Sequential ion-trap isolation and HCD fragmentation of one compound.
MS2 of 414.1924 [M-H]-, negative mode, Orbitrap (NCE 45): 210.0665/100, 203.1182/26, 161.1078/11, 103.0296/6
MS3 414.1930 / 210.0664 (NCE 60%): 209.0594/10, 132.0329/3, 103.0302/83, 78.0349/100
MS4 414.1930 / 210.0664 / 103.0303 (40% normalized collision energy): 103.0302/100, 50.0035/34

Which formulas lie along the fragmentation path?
C24H24N5O2-, minus C12H16N2O gives C12H8N3O-, minus C6H5NO gives C6H3N2-
{"formula": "C24H25N5O2", "smiles": "CC(=O)N1CC(C)(C)c2ccc(NC(=O)c3cccnc3NCc3ccncc3)cc21"}
